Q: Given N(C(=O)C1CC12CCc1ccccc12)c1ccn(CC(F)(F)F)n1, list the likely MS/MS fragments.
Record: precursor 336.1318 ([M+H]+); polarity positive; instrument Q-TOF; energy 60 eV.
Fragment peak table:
strong (>30%): 128.0624 [C5H7FN3+]
medium (5-30%): 83.0483 [C5H7O+] 96.0562 [C4H6N3+] 115.0548 [C9H7+] 127.0547 [C10H7+] 141.0704 [C11H9+] 143.0857 [C11H11+] 146.0528 [C5H6F2N3+] 152.0623 153.0699 [C12H9+] 166.0593 [C5H7F3N3+]
weak (<5%): 91.0548 122.0355 [C5H4N3O+] 151.0539 [C12H7+] 176.0429 [C6H5F3N3+] 190.0593 [C7H7F3N3+]
CCS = 176.0
